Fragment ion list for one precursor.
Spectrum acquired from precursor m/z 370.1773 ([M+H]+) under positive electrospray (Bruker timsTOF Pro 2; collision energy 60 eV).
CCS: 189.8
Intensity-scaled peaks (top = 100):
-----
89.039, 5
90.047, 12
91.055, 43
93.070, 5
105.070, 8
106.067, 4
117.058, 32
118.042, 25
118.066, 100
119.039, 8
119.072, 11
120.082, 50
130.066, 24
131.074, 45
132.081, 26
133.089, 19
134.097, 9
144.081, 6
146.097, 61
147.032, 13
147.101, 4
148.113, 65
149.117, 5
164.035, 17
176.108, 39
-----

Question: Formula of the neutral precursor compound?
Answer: C20H23N3O4
Question: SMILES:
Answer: Cc1ccc(C(=O)N(C)Cc2ccccc2N2CCOCC2)cc1[N+](=O)[O-]
